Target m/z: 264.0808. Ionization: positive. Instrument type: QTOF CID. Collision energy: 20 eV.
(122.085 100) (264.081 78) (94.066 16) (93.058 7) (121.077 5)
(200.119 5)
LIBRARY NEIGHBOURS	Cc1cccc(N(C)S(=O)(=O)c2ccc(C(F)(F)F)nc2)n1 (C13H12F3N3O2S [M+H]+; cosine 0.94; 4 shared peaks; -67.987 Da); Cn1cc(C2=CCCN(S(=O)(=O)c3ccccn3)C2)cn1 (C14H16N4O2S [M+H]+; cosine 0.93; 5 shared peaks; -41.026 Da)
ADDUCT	[M+H]+
NEUTRAL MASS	263.0728
FORMULA	C12H13N3O2S
PRECURSOR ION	C12H14N3O2S+
SMILES	Cc1cccc(N(C)S(=O)(=O)c2cccnc2)n1
